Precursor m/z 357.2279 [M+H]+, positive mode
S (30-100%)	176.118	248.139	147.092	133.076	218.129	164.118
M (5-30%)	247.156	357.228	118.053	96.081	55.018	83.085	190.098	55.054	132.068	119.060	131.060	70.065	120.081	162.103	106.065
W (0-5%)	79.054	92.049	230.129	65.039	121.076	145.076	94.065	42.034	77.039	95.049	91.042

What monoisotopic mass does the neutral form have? 356.2212. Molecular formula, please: C20H28N4O2. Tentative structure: O=C(C1CN(C(=O)C2CCCCC2)C1)N1CCC(c2ccncn2)CC1. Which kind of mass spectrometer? Orbitrap ID-X, MSn scans merged into one pseudo-MS2. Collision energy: NCE 20/30/40/60 merged.
